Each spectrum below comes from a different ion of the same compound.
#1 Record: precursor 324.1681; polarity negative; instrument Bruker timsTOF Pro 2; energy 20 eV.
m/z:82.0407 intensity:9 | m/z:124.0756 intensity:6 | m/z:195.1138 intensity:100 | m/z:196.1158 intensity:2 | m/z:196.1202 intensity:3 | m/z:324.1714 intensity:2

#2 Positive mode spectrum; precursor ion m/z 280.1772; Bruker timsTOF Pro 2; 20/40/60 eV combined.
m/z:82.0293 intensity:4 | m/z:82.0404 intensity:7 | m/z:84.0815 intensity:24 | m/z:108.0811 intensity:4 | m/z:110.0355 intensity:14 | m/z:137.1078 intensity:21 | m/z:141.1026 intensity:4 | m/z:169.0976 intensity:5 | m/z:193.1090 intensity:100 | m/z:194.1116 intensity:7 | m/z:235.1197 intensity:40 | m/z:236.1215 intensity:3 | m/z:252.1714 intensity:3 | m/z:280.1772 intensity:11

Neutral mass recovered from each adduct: 279.1699 from 324.1681 as [M+HCOO]-; 279.1699 from 280.1772 as [M+H]+.
Based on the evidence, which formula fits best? C13H21N5O2
Major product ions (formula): from the [M+H]+ precursor, 235.1197 C11H15N4O2+, 193.1090 C9H13N4O+, 137.1078 C8H13N2+, 110.0355 C4H4N3O+, 84.0815 C5H10N+
Connectivity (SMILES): O=C(CC1CCCCN1C(=O)c1cnnn1C)NCC
